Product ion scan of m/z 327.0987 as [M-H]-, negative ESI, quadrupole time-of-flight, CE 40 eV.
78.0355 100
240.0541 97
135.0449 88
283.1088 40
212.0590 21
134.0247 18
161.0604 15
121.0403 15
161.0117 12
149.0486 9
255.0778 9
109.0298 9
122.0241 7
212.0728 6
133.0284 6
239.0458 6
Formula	C17H16N2O5
Fragments	283.1088 C16H15N2O3-; 240.0541 C13H8N2O3-; 135.0449 C8H7O2-; 134.0247 C7H4NO2-; 78.0355 C5H4N-
Neutral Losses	CO2 (carbon dioxide) to 283.1088
Smiles	CC(NC(=O)c1ccc(C(=O)O)nc1)c1ccc2c(c1)OCCO2
Name	5-{[1-(2,3-dihydro-1,4-benzodioxin-6-yl)ethyl]carbamoyl}pyridine-2-carboxylic acid
